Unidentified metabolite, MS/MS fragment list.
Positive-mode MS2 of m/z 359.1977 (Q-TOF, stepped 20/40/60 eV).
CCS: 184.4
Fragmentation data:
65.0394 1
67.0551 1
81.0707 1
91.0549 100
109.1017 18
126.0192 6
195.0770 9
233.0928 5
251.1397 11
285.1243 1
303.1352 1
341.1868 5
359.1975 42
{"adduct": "[M+H]+", "formula": "C20H26N2O4", "groups": "amide; methoxy; benzene ring", "name": "N-benzyl-3-methoxy-N-(2,2,5,5-tetramethyloxolan-3-yl)-1,2-oxazole-5-carboxamide", "smiles": "COc1cc(C(=O)N(Cc2ccccc2)C2CC(C)(C)OC2(C)C)on1"}
